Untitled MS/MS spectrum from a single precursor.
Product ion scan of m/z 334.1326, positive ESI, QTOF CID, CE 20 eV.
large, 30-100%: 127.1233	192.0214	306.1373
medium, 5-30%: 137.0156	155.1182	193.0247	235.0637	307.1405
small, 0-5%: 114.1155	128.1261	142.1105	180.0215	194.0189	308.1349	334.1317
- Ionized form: [M+H]+
- How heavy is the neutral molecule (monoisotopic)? 333.1244
- Ion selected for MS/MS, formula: C17H21ClN3O2+
- For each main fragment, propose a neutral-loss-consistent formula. 306.1373 C16H21ClN3O+; 235.0637 C12H12ClN2O+; 192.0214 C10H7ClNO+; 155.1182 C8H15N2O+; 127.1233 C7H15N2+
- Peak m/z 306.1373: C16H21ClN3O+
- From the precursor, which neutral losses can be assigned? CO (carbon monoxide) to 306.1373
- Determine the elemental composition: C17H20ClN3O2
- Rings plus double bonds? 9
- Groups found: lactam; tertiary amine; benzene ring; piperazine; aryl chloride
- Tentative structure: CC(C)C1C(=O)NCCN1Cc1ncc(-c2cccc(Cl)c2)o1
